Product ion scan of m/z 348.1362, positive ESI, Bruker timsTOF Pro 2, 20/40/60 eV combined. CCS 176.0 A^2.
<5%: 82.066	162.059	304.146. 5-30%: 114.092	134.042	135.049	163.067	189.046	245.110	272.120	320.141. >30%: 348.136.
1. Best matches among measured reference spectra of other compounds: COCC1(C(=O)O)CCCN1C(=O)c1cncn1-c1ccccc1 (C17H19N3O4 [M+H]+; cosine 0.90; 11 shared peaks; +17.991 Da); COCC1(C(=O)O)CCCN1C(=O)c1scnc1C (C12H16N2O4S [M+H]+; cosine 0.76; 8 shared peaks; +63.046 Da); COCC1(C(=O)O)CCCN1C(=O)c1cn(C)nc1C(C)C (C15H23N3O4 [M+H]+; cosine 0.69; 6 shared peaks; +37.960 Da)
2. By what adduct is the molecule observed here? [M+H]+
3. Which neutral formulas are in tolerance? C17H18FN3O4 (+2.3 ppm), C10H27ClN5O2PS (-6.4 ppm), C10H23FN3O7P (+9.1 ppm); 73 CHNOPSFCl formulas within 10 ppm
4. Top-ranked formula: C17H18FN3O4
5. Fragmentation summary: 320.141 C16H19FN3O3+; 304.146 C16H19FN3O2+; 272.120 C15H15FN3O+; 189.046 C10H6FN2O+; 163.067 C9H8FN2+; 162.059 C9H7FN2+; 114.092 C6H12NO+; 82.066 C5H8N+
6. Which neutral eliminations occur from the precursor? CO (carbon monoxide) to 320.141, CO2 (carbon dioxide) to 304.146
7. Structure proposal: COCC1(C(=O)O)CCCN1C(=O)c1cncn1-c1ccc(F)cc1
